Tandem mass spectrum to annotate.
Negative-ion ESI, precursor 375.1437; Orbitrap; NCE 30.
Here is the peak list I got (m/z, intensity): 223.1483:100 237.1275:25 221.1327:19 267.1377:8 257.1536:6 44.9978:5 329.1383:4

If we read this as [M+HCOO]-, the neutral should be 375.1437 - 44.9982 = 330.1455 Da.
25 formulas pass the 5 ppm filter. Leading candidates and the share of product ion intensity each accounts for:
C20H23FOS +0.4 ppm, 97%
C9H20F2N6O5 -2.5 ppm, 100%
C19H22O5 -3.7 ppm, 100%
C23H22S +3.9 ppm, 97%
C10H24FN4O5P -4.1 ppm, 100%
Explained-intensity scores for C19H22O5 and C9H20F2N6O5 are indistinguishable; the molecular formula is C19H22O5 (-3.7 ppm, RDBE 9).
Interpreting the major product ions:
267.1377 C18H19O2-, loss of C2H4O5
257.1536 C17H21O2-, loss of C3H2O5
237.1275 C17H17O-, loss of C3H6O6
223.1483 C17H19-, loss of C3H4O7
221.1327 C17H17-, loss of C3H6O7
Parts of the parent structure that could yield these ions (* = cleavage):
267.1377 *C1C2C(=CC3OC(=O)C2(C)C3*)C2CCC3CC21CC3=C
Pathway/superclass/class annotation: Terpenoids / Diterpenoids / Gibberellins
These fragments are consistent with 13-Deoxy-Isogibberellic acid, C19H22O5 (C=C1CC23CC1CCC2C1=CC2OC(=O)C(C)(C2O)C1C3C(=O)O).
